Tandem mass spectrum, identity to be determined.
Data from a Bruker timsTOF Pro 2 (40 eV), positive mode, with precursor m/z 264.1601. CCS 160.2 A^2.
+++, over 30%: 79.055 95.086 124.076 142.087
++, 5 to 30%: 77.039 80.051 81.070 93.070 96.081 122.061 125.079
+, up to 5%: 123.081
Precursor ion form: [M+H]+
Which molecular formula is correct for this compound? C15H21NO3
What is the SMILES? O=C(O)C1CC2CCC1N2C(=O)CC1=CCCCC1
